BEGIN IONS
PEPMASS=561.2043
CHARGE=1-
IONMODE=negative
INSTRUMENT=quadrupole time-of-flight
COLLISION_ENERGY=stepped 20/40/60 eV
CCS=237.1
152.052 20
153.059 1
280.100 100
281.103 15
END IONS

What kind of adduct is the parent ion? [2M-H]-. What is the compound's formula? C14H16FNO4. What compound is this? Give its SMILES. c1(C)cc(F)ccc1C(=O)N1CCC(O)(C(=O)O)CC1. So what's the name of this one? 1-(4-fluoro-2-methylbenzoyl)-4-hydroxypiperidine-4-carboxylic acid.
